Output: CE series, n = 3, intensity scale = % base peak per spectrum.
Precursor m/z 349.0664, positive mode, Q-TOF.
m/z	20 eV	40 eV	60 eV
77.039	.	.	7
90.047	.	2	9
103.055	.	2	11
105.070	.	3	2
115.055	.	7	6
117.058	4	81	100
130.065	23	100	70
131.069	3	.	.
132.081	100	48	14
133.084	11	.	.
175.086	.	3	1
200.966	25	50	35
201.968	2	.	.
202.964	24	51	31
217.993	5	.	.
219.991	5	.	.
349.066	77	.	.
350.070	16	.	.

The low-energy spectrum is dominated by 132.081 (C9H10N+), the high-energy spectrum by 117.058 (C8H7N+).
adduct	[M+H]+
formula	C15H17BrN4O
smiles	Cc1c(Br)c(C(=O)NC(c2cccnc2)C2CC2)nn1C
